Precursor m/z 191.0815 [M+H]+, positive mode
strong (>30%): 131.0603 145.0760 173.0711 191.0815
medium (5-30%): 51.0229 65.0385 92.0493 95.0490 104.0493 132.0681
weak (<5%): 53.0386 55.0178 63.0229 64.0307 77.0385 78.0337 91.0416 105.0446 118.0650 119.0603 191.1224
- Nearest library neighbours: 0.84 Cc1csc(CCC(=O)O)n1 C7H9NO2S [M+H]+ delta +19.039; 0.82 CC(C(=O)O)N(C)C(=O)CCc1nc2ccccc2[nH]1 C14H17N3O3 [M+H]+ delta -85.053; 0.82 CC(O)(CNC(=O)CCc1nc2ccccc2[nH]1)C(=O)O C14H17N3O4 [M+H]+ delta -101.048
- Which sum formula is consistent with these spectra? C10H10N2O2
- Exercise: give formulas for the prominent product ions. 173.0711 C10H9N2O+, 145.0760 C9H9N2+, 132.0681 C8H8N2+, 131.0603 C8H7N2+, 77.0385 C6H5+
- Determine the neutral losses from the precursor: H2O (water) to 173.0711, CH2O2 (formic acid (or H2O + CO)) to 145.0760, C2H4O2 (acetic acid) to 131.0603
- What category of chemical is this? Organoheterocyclic compounds > Benzimidazoles
- What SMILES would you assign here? O=C(O)CCc1nc2ccccc2[nH]1
- Exam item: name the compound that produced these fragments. Procodazole
- Which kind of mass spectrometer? Orbitrap ID-X, MSn scans merged into one pseudo-MS2
- Which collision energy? NCE 20/40/45/60 merged
